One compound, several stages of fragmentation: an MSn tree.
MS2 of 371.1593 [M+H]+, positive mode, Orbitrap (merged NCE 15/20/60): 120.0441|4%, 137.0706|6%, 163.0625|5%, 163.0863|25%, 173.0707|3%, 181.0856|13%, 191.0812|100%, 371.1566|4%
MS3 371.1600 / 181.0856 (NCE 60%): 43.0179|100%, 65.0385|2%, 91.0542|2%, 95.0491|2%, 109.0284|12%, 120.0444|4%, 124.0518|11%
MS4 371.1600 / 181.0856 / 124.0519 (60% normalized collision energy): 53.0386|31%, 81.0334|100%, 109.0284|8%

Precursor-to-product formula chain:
C20H23N2O5+, minus C10H10N2O2 gives C10H13O3+, minus C3H5O gives C7H8O2+
What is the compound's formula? C20H22N2O5
What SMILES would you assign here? COc1ccc(C(=O)CCNc2ccc3c(c2)OC(C)C(=O)N3)cc1OC
